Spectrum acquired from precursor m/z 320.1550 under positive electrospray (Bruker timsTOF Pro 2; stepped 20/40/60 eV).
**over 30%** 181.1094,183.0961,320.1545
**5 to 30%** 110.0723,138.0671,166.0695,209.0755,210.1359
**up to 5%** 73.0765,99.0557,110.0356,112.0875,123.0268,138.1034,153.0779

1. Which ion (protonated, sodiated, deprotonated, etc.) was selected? [M+H]+
2. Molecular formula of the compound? C15H21N5OS
3. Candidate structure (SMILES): CCn1cc(NC(=O)NCCN2CCc3sccc3C2)cn1
